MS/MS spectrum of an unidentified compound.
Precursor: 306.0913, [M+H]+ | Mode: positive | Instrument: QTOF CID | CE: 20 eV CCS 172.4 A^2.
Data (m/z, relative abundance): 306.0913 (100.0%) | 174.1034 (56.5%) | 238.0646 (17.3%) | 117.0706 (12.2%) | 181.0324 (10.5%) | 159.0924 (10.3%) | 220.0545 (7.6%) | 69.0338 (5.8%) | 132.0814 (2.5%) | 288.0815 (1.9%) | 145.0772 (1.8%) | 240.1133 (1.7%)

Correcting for [M+H]+, the parent compound comes out at 306.0913 - 1.0073 = 305.0840 Da.
Elemental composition C14H15N3O3S (+2.0 ppm, RDBE 9), picked from 52 formulas within 10 ppm.
Proposed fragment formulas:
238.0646 C10H12N3O2S+, loss of C4H4O
220.0545 C10H10N3OS+, loss of C4H6O2
181.0324 C9H9O2S+, loss of C5H7N3O
117.0706 C9H9+, loss of C5H7N3O3S
Substructures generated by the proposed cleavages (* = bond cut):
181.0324 *S(=O)(=O)c1ccc2c(c1)CCC2
117.0706 *c1ccc2c(c1)CCC2
This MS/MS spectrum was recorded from O=S(=O)(Nc1noc(C2CC2)n1)c1ccc2c(c1)CCC2, which has the formula C14H15N3O3S.
